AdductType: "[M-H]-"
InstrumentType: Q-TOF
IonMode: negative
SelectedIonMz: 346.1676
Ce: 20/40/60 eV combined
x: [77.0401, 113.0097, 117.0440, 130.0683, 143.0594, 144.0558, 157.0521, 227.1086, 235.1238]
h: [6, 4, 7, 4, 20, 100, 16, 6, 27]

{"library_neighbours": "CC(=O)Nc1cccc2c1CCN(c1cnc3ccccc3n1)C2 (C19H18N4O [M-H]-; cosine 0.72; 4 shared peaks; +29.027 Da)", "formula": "C20H21N5O", "fragments": "144.0558 C8H6N3-, 143.0594 C9H7N2-, 117.0440 C7H5N2-", "smiles": "CC(c1cccnc1)N(C(=O)Cn1cc(-c2ccccc2)nn1)C1CC1", "name": "N-cyclopropyl-2-(4-phenyl-1H-1,2,3-triazol-1-yl)-N-[1-(pyridin-3-yl)ethyl]acetamide"}
